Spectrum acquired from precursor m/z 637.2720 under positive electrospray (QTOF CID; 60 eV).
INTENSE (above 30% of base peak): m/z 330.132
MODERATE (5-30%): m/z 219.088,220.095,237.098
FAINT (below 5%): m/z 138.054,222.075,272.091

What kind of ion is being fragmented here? [2M+Na]+
Which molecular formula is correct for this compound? C16H21NO5
Write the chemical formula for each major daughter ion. 330.132 C16H21NNaO5+, 272.091 C15H14NO4+, 220.095 C10H15NNaO3+
Candidate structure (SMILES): CC1(C(=O)O)CN(C(=O)C(Oc2ccccc2)C(C)(C)O)C1
